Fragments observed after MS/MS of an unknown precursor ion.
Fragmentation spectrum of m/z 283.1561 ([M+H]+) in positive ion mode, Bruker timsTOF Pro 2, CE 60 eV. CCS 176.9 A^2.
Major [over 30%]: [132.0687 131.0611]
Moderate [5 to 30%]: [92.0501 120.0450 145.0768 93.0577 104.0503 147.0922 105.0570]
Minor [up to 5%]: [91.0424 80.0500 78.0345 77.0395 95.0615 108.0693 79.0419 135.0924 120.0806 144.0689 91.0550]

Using [M+H]+, the arithmetic 283.1561 - 1.0073 gives 282.1488 Da for M.
Within 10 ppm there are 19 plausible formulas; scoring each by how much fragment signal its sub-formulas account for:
C13H19FN4O2 -1.3 ppm, 100%
C16H18N4O +2.7 ppm, 100%
C14H23N2O2P -3.2 ppm, 100%
C13H22N4OS -9.2 ppm, 100%
Candidate C16H18N4O preferred (+2.7 ppm, RDBE 10); candidates such as C13H19FN4O2 achieve the same coverage only with more heteroatom kinds.
Product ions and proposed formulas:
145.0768 C9H9N2+, loss of C7H10N2O
132.0687 C8H8N2+, loss of C8H11N2O
131.0611 C8H7N2+, loss of C8H12N2O
120.0450 C7H6NO+, loss of C9H13N3
92.0501 C6H6N+, loss of C10H13N3O
Putative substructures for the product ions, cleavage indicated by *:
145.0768 *C(c1nccc(C)n1)C1CC1
132.0687 *c1ccnc(C(*)C2CC2)n1
131.0611 *c1ccnc(C(*)C2CC2)n1
120.0450 *C(=O)Cc1cccnc1
Here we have N-[cyclopropyl(4-methylpyrimidin-2-yl)methyl]-2-(pyridin-3-yl)acetamide, C16H18N4O, whose SMILES is C1CC1C(NC(=O)Cc1cccnc1)c1nccc(C)n1.
Isomeric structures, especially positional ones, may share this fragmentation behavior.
